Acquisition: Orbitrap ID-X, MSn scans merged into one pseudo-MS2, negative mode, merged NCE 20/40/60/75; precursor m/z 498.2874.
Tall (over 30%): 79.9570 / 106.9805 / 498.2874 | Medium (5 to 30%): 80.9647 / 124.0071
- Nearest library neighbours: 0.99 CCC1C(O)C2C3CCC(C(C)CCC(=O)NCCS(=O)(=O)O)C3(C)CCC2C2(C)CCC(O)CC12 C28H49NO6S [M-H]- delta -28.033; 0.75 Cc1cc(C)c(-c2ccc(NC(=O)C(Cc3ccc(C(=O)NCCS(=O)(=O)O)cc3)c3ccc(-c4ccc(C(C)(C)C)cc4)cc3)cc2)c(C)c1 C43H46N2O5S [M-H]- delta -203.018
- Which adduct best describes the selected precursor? [M-H]-
- Possible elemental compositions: C30H37N5O2 (-0.1 ppm), C21H39FN9O2P (-0.3 ppm), C24H47F2NO3S2 (-3.7 ppm), C26H45NO6S (-4.2 ppm); 52 CHNOPSFCl formulas within 5 ppm
- Neutral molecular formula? C26H45NO6S
- Characteristic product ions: 124.0071 = taurine, 79.9570 = SO3 radical anion
- To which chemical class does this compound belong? Bile acids, alcohols and derivatives
- NP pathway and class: Terpenoids; Steroids; Cholane steroids
- Resolved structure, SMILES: CC(CCC(=O)NCCS(=O)(=O)O)C1CCC2C3C(O)CC4CC(O)CCC4(C)C3CCC12C
- Note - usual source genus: Homo
